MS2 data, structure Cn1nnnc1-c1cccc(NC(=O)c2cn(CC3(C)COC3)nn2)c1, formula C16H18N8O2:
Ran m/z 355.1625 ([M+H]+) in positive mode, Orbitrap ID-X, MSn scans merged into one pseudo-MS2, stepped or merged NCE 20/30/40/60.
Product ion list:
#	m/z	Intensity	annotation
1	43.0177	0.34	C2H3O+
2	85.0646	0.28	C5H9O+
3	96.0190	0.25	C3H2N3O+
4	114.0297	0.51
5	143.0603	0.60
6	159.0552	0.54
7	198.0871	0.64
8	200.0816	0.29
9	298.1299	0.93
10	312.1454	0.51
11	327.1563	1.00
12	355.1620	0.95	C16H19N8O2+
